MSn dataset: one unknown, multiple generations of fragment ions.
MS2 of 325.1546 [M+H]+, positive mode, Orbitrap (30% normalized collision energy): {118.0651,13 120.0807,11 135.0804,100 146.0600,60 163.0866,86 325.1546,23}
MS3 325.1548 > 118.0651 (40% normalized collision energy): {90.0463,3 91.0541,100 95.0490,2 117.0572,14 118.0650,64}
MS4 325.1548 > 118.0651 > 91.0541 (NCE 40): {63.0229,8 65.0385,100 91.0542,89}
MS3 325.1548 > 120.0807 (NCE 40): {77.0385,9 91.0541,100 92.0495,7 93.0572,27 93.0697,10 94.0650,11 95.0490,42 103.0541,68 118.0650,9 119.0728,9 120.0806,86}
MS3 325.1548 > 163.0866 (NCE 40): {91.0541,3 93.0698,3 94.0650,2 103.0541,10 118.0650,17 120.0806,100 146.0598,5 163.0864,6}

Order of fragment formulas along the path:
C19H21N2O3+ -(C11H13NO3)-> C8H8N+ -(CHN)-> C7H7+
C19H21N2O3+ -(C11H11NO3)-> C8H10N+
C19H21N2O3+ -(C10H10O2)-> C9H11N2O+
Formula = C19H20N2O3
Smiles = COc1cc(CC(=O)Nc2cccc3c2CCNC3=O)ccc1C
